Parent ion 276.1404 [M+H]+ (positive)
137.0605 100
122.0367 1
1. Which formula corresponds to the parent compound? C16H18FNO2
2. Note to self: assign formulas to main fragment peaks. 137.0605 C8H9O2+
3. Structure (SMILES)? COc1ccc(CNC(C)c2ccccc2F)cc1O
4. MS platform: Bruker timsTOF Pro 2
5. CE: 20 eV
6. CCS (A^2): 165.2
